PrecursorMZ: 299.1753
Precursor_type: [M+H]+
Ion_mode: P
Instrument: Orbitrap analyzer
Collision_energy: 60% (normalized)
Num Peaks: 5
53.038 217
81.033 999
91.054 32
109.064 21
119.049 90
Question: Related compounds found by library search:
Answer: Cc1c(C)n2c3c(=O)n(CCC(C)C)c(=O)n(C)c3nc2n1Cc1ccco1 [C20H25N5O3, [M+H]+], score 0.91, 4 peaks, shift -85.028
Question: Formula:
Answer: C18H22N2O2
Question: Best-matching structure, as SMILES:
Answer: C1CN(C(=O)c2ccc(C)cc2)CCC1NCc1ccco1
